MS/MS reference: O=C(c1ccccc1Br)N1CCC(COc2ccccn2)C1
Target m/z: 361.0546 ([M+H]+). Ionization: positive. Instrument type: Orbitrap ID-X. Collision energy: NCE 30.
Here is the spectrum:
96.044 , 4 = C5H6NO+
161.107 , 5 = C10H13N2+
182.944 , 100 = C7H4BrO+
266.017 , 30 = C12H13BrNO+
361.055 , 3 = C17H18BrN2O2+
